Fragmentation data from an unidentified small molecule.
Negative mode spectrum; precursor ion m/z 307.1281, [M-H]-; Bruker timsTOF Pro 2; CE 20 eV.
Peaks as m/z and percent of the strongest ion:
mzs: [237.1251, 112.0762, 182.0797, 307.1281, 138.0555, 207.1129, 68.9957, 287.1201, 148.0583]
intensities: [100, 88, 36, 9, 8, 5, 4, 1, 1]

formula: C13H19F3N2O3
smiles: O=C(NC1C2COCC21)N1CCCC(O)(C(F)(F)F)CC1
